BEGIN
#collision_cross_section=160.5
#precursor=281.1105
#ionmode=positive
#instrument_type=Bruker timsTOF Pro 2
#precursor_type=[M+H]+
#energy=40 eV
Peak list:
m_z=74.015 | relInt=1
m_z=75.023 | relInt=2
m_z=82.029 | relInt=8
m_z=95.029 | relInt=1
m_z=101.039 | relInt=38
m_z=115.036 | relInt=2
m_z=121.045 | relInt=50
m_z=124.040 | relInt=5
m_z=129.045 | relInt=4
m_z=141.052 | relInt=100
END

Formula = C14H14F2N2O2
Smiles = Cc1noc(C)c1C(=O)NC(C)c1ccc(F)cc1F
